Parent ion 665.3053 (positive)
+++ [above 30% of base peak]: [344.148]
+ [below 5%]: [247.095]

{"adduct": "[2M+Na]+", "formula": "C17H23NO5", "precursor_ion": "C34H46N2NaO10+", "fragments": "344.148 C17H23NNaO5+", "groups": "carboxylic acid; amide; benzene ring; pyrrolidine", "smiles": "CCOc1ccccc1OCCCC(=O)N1CCCC1C(=O)O", "instrument": "Bruker timsTOF Pro 2", "collision_energy": "20/40/60 eV combined", "ccs": "232.8"}
